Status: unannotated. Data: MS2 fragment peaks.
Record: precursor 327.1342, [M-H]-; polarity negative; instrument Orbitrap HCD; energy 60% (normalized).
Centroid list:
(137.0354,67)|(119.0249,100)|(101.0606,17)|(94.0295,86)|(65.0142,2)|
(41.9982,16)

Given [M-H]-, one obtains M = 327.1342 + 1.0073 = 328.1415 Da.
Within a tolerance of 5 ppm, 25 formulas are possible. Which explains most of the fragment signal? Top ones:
C13H21ClN6O2 +0.1 ppm, 100%
C12H21N6O3P +0.6 ppm, 100%
C18H20N2O4 -2.5 ppm, 100%
Candidate C18H20N2O4 preferred (-2.5 ppm, RDBE 10); candidates such as C13H21ClN6O2 achieve the same coverage only with more heteroatom kinds.
Top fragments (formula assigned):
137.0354 C6H5N2O2-, loss of C12H14O2
119.0249 C6H3N2O-, loss of C12H16O3
41.9982 CNO-, loss of C17H19NO3; cyanate
Give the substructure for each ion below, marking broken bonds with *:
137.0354 *c1cc(=O)c(C(N)=O)cn1*
Solution: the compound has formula C18H20N2O4 and SMILES CC(C)CC(=O)n1cc(C(N)=O)c(=O)cc1C(O)c1ccccc1.
